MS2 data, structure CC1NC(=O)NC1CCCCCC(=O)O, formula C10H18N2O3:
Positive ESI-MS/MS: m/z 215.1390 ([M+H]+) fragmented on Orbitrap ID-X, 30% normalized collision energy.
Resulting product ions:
67.0541 (3, C5H7+), 69.0697 (7, C5H9+), 93.0697 (2, C7H9+), 95.0854 (7, C7H11+), 99.0552 (5, C4H7N2O+), 109.1011 (9, C8H13+), 111.0552 (3, C5H7N2O+), 136.1121 (8, C9H14N+), 137.0961 (4, C9H13O+), 154.1227 (8, C9H16NO+), 179.1182 (48, C10H15N2O+), 197.1288 (100, C10H17N2O2+)
